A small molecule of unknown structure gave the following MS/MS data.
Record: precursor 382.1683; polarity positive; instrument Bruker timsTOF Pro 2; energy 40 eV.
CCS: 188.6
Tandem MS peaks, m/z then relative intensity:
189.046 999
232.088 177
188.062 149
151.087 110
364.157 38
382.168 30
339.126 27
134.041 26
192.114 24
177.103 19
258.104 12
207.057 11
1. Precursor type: [M+H]+
2. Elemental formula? C20H20FN5O2
3. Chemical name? 1-[1-(3-fluorophenyl)-1H-pyrazole-3-carbonyl]-4-(4-methoxypyridin-2-yl)piperazine
4. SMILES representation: COc1ccnc(N2CCN(C(=O)c3ccn(-c4cccc(F)c4)n3)CC2)c1
